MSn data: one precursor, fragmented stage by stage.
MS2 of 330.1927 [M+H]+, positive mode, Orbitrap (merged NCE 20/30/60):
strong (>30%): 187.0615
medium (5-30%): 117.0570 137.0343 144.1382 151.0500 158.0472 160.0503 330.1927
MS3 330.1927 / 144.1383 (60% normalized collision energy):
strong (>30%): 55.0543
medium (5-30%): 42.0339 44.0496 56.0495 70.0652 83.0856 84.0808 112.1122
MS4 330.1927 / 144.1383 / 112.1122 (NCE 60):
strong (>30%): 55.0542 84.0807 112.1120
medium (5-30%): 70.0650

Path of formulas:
C17H24N5O2+, minus C9H6N4O gives C8H18NO+, minus CH4O gives C7H14N+
Q: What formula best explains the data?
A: C17H23N5O2
Q: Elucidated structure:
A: COCC1(C)CCN(C(=O)Nc2ccc(-n3cccn3)nc2)CC1
